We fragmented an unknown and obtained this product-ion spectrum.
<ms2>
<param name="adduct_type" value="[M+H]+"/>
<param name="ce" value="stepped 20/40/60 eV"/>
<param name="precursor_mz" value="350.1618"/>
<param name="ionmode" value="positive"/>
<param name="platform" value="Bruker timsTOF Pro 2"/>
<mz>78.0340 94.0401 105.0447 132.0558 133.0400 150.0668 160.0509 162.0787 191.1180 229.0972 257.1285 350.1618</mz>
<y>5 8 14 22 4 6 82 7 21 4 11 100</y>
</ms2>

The [M+H]+ assignment implies a neutral mass of 350.1618 - 1.0073 = 349.1545 Da.
Of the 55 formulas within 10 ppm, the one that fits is C19H19N5O2 (+1.9 ppm, RDBE 13).
Key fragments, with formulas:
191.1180 C11H15N2O+, loss of C8H5N3O
160.0509 C8H6N3O+, loss of C11H14N2O
132.0558 C7H6N3+, loss of C12H14N2O2
78.0340 C5H4N+, loss of C14H16N4O2
Substructure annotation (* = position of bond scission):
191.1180 *Nc1ccc2c(c1)CCC(=O)N2CC
160.0509 *C(=O)c1cn2nccc2nc1C
132.0558 *c1cn2nccc2nc1C
Assigned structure CCN1C(=O)CCc2cc(NC(=O)c3cn4nccc4nc3C)ccc21; molecular formula C19H19N5O2.
